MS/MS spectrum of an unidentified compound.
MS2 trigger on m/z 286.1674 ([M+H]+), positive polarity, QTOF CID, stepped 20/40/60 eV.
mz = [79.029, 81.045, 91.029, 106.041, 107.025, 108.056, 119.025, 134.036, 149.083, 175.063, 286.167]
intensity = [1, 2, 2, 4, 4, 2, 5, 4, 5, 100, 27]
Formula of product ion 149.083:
C7H9N4+
Candidate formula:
C15H19N5O
Best-matching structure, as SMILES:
Cc1nc2ccc(NC(=O)NCC3(C4CC4)CC3)cn2n1
